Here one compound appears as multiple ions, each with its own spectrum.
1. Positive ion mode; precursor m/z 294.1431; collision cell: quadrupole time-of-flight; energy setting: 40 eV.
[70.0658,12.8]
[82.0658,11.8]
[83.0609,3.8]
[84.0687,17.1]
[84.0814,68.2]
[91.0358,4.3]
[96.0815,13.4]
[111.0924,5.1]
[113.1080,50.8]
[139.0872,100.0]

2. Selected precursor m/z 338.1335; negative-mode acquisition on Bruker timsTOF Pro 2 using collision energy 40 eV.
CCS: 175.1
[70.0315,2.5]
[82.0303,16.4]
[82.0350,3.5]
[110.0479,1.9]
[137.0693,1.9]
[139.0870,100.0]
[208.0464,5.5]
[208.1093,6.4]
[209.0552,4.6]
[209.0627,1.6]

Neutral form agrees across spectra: 293.1358 from 294.1431 as [M+H]+, 293.1353 from 338.1335 as [M+HCOO]-.
1. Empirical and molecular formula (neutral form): C12H18F3N3O2
2. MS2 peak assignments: from the [M+H]+ precursor, 113.1080 C6H13N2+, 96.0815 C6H10N+, 84.0814 C5H10N+, 84.0687 C4H8N2+, 70.0658 C4H8N+
3. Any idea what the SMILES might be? C1CC1N1CCN(C(=O)NC(C)CC(F)(F)F)CC1=O
